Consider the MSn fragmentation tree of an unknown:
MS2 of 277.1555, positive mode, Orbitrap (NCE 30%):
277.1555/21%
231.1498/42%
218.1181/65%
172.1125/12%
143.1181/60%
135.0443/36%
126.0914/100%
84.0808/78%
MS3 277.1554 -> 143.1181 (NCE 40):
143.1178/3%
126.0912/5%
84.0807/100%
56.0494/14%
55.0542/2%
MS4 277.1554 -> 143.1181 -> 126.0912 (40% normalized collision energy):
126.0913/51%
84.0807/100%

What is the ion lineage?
C15H21N2O3+ -(C8H6O2)-> C7H15N2O+ -(H3N)-> C7H12NO+
Adduct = [M+H]+
Formula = C15H20N2O3
Smiles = CC(=O)NC1CCCN(C(C(=O)O)c2ccccc2)C1
